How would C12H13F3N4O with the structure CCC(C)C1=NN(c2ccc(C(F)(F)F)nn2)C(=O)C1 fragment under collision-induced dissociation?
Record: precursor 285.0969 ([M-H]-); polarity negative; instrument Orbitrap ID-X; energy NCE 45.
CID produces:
41.998 (9, CNO-), 94.009 (7), 114.015 (6, C5H2F2N-), 159.030 (6, C7H3N4O-), 162.028 (100, C5H3F3N3-), 175.012 (11, C6H2F3N2O-), 197.071 (26), 200.020 (7), 207.037 (20), 208.045 (17), 217.078 (35), 227.043 (8), 237.084 (93), 255.049 (47, C10H6F3N4O-), 256.057 (10, C10H7F3N4O-), 285.097 (54, C12H12F3N4O-)
